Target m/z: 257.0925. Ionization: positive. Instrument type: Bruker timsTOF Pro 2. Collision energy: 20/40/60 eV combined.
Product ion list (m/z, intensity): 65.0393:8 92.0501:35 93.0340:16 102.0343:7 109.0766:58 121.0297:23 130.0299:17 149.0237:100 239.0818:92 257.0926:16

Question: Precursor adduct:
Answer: [M+H]+
Question: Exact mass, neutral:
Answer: 256.0848
Question: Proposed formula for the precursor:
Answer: C14H13N2O3+
Question: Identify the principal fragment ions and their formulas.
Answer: 239.0818 C14H11N2O2+; 149.0237 C8H5O3+; 130.0299 C8H4NO+; 121.0297 C7H5O2+; 109.0766 C6H9N2+; 102.0343 C7H4N+; 93.0340 C6H5O+; 92.0501 C6H6N+
Question: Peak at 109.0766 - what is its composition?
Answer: C6H9N2+
Question: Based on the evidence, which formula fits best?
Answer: C14H12N2O3
Question: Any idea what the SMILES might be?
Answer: c1ccc(C(=O)O)c(C(=O)Nc2cccc(C)n2)c1
